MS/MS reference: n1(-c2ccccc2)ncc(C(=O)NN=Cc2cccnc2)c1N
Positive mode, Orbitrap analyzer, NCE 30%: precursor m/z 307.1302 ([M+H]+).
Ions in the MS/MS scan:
[105.0445, 32]
[122.0711, 201]
[148.0504, 29]
[160.0868, 52]
[186.0660, 999]
[307.1300, 29]
